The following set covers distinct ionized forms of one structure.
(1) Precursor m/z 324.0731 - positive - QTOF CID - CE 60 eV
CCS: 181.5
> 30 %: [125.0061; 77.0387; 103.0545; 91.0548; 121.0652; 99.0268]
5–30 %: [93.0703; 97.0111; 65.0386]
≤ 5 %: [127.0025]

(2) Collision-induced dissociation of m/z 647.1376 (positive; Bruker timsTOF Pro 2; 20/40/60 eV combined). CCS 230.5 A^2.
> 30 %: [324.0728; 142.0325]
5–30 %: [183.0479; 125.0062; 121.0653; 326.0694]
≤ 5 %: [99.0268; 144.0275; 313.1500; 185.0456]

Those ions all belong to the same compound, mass 323.0658 from 324.0731 as [M+H]+, 323.0652 from 647.1376 as [2M+H]+.
formula	C15H17NO3S2
fragments	from the [2M+H]+ precursor, 324.0728 C15H18NO3S2+; 183.0479 C9H11O2S+; 142.0325 C6H8NOS+; 125.0062 C6H5OS+; 99.0268 C5H7S+
smiles	Cc1ccc(C(=O)NC(C)c2ccc(S(C)(=O)=O)cc2)s1
name	N-[1-(4-methanesulfonylphenyl)ethyl]-5-methylthiophene-2-carboxamide
